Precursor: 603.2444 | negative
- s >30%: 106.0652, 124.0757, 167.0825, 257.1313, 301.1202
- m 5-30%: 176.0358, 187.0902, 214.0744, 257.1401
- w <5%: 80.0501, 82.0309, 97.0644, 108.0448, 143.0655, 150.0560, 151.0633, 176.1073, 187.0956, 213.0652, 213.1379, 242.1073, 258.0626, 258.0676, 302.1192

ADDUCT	[2M-H]-
NEUTRAL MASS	302.1267
FORMULA	C16H18N2O4
PRECURSOR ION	C32H35N4O8-
FRAGMENTS	301.1202 C16H17N2O4-, 257.1313 C15H17N2O2-, 167.0825 C8H11N2O2-, 124.0757 C7H10NO-, 106.0652 C7H8N-
NAME	4-methyl-3-[5-methyl-2-(propan-2-yl)-1,3-oxazole-4-amido]benzoic acid
SMILES	Cc1ccc(C(=O)O)cc1NC(=O)c1nc(C(C)C)oc1C
INSTRUMENT	Bruker timsTOF Pro 2
COLLISION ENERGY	60 eV
